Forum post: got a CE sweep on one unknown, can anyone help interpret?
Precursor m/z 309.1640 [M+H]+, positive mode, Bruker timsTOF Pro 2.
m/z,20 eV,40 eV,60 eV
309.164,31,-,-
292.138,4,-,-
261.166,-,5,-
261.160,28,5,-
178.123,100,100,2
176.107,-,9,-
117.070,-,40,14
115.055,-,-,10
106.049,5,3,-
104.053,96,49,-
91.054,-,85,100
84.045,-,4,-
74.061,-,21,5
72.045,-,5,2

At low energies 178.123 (C11H16NO+) dominates the spectrum; 91.054 (C7H7+) does so at high energies.
{"formula": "C16H24N2O2S", "smiles": "CSCCC(N)C(=O)N1CCOC(Cc2ccccc2)C1"}
